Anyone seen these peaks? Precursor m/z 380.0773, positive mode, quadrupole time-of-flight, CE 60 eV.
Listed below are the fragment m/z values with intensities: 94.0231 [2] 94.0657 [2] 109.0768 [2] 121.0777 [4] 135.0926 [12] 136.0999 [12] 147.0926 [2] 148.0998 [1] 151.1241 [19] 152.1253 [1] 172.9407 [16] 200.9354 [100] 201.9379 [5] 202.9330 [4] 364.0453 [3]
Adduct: [M+H]+
Neutral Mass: 379.0696
Formula: C17H19BrFN3O
Smiles: CC(C)c1nc2c(n1C)CCN(C(=O)c1c(F)cccc1Br)C2
